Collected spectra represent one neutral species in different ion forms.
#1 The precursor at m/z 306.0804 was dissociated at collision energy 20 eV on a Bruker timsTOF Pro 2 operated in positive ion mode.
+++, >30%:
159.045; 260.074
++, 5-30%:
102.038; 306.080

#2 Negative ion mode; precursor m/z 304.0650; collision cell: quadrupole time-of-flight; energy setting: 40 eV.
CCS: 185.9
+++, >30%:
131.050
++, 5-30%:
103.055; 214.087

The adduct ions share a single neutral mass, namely 305.0731 from 306.0804 as [M+H]+, 305.0723 from 304.0650 as [M-H]-.
formula: C15H15NO4S
fragments: from the [M+H]+ precursor, 260.074 C14H14NO2S+; 159.045 C10H7O2+; 102.038 C4H8NS+
smiles: Cc1c(C(=O)NC2(C(=O)O)CCSC2)oc2ccccc12
